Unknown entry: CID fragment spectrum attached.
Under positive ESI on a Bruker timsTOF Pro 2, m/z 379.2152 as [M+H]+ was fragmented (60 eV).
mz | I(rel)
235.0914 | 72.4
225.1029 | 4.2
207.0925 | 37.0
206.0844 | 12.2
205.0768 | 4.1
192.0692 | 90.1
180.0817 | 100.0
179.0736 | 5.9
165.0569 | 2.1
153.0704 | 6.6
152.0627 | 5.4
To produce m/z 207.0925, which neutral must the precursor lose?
C8H16N2O2
Empirical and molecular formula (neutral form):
C22H26N4O2
Sum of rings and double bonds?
12
Write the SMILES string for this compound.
Cc1cccc(-n2cnc3cc(C(=O)N4CCN(CCO)C(C)C4)ccc32)c1
